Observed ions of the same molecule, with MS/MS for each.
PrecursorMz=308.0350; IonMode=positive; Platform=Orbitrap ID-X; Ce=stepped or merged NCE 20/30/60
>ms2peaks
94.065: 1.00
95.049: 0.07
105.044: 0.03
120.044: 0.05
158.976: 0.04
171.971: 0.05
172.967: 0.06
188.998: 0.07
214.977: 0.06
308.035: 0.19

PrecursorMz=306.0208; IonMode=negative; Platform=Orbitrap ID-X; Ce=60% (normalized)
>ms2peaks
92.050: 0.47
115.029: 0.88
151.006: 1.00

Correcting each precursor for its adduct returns 307.0277 from 308.0350 as [M+H]+; 307.0281 from 306.0208 as [M-H]-.
Give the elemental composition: C14H11Cl2N3O. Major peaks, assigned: from the [M+H]+ precursor, 214.977 C8H5Cl2N2O+, 188.998 C7H7Cl2N2+, 171.971 C7H4Cl2N+, 120.044 C7H6NO+, 94.065 C6H8N+. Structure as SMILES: O=C(NN=Cc1cccc(Cl)c1Cl)Nc1ccccc1.
